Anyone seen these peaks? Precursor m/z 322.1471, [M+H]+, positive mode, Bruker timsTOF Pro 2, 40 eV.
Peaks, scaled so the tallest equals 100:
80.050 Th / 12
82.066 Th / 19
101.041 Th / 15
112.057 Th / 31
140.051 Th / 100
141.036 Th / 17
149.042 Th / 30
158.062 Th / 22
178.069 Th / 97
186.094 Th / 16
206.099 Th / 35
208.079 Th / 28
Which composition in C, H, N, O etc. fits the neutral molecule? C14H21F2NO5. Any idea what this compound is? cyclopropylmethyl 4-(2-ethoxy-1,1-difluoro-2-oxoethyl)-4-hydroxypiperidine-1-carboxylate. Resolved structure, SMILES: CCOC(=O)C(F)(F)C1(O)CCN(C(=O)OCC2CC2)CC1.
